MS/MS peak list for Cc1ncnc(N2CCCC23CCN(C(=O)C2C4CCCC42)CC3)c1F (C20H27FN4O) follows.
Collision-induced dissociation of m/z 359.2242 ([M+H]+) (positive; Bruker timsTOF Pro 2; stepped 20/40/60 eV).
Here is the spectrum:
dominant (above 30% of base peak): m/z 109.065 359.225
intermediate (5-30%): m/z 79.054 81.070 128.062 140.062 222.140 251.167
minor (below 5%): m/z 77.038 95.086 124.112 234.140
CCS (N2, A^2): 190.0
